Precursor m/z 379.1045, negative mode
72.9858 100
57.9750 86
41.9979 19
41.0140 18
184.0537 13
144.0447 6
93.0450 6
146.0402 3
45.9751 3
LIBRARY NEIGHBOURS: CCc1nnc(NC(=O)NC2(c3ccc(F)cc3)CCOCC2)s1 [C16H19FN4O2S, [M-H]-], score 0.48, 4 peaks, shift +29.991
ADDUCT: [M-H]-
NEUTRAL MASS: 380.1119
FORMULA: C17H18F2N4O2S
SMILES: O=C(Nc1nnc(C2CCOCC2)s1)NC1CC1c1c(F)cccc1F
INSTRUMENT: Orbitrap ID-X
COLLISION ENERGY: NCE 60
